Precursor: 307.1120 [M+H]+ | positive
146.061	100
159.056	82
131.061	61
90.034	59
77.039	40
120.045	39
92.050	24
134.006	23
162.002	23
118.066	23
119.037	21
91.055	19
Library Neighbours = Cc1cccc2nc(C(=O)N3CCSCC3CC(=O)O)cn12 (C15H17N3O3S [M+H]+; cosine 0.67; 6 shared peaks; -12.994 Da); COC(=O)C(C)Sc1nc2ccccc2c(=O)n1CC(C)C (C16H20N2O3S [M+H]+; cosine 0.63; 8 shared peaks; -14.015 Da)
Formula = C15H18N2O3S
Fragments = 159.056 C9H7N2O+, 131.061 C8H7N2+, 77.039 C6H5+
Diagnostic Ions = 77.039 = phenyl
Name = propyl 2-[(3-methyl-4-oxo-3,4-dihydroquinazolin-2-yl)sulfanyl]propanoate
Smiles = CCCOC(=O)C(C)Sc1nc2ccccc2c(=O)n1C
Instrument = Bruker timsTOF Pro 2
Collision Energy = 60 eV
Ccs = 169.1
